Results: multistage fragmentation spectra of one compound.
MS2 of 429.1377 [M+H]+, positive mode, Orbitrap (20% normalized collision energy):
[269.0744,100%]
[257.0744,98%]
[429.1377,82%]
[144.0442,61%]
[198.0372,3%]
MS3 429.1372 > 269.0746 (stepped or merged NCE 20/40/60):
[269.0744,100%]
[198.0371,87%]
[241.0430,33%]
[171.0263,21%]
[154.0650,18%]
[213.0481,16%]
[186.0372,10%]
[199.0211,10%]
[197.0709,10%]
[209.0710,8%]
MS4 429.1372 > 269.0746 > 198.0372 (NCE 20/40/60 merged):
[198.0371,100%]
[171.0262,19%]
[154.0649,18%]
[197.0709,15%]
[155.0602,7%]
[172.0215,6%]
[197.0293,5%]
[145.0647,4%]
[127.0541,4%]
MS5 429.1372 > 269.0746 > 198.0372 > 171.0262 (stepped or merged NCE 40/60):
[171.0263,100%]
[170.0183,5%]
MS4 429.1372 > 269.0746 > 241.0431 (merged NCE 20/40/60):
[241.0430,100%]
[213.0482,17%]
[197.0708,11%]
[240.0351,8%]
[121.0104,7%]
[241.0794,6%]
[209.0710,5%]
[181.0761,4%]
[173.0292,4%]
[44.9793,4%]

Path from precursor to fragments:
C24H21N4O2S+ -(C9H8N2O)-> C15H13N2OS+ -(C3H5NO)-> C12H8NS+ -(CHN)-> C11H7S+
C24H21N4O2S+ -(C9H8N2O)-> C15H13N2OS+ -(C2H4)-> C13H9N2OS+
- What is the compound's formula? C24H20N4O2S
- SMILES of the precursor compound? CCN1C(=O)c2cccnc2Sc2cc(CNC(=O)c3cccc4[nH]ccc34)ccc21
- Known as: N-[(6-ETHYL-5-OXO-5,6-DIHYDROPYRIDO[2,3-B][1,5]BENZOTHIAZEPIN-9-YL)METHYL]-1H-INDOLE-4-CARBOXAMIDE
